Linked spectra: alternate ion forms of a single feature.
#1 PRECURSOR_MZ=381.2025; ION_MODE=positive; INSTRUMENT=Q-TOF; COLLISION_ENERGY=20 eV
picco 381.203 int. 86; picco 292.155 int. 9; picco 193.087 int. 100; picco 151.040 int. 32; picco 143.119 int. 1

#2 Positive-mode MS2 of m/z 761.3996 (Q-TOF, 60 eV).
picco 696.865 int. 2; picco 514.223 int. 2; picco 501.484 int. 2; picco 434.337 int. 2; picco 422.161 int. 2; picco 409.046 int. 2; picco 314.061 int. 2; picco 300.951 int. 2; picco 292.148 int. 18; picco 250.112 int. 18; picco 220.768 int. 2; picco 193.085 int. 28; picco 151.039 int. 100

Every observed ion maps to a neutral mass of 380.1952 from 381.2025 as [M+H]+, 380.1962 from 761.3996 as [2M+H]+.
What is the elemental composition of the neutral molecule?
C19H28N2O6
Fragment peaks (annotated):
from the [2M+H]+ precursor, 193.085 C11H13O3+; 151.039 C8H7O3+
Q: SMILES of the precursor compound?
COc1cc(C(=O)N2CCOC(CN(C)CC(=O)O)C2)ccc1OC(C)C
